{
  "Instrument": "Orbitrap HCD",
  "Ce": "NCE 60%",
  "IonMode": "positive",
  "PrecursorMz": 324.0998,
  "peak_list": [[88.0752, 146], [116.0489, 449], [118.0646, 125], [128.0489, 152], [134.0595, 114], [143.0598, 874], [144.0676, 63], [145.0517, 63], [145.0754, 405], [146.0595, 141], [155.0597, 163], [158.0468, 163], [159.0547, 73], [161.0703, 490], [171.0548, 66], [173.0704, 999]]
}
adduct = [M+H]+
neutral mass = 323.0940
precursor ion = C14H18N3O4S+
fragments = 173.0704 C10H9N2O+; 161.0703 C9H9N2O+; 155.0597 C10H7N2+; 146.0595 C9H8NO+; 145.0754 C9H9N2+; 143.0598 C9H7N2+; 116.0489 C8H6N+; 88.0752 C4H10NO+
formula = C14H17N3O4S
rdbe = 8
groups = methoxy, aniline nitrogen, sulfonamide, benzene ring, pyridine, morpholine
smiles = COc1ccc2cccc(NS(=O)(=O)N3CCOCC3)c2n1
